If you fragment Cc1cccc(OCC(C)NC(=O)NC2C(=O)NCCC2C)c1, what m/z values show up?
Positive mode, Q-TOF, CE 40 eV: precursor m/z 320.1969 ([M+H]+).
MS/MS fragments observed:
[84.081 / 100, 111.092 / 14, 112.076 / 3, 129.103 / 81]
CCS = 175.9
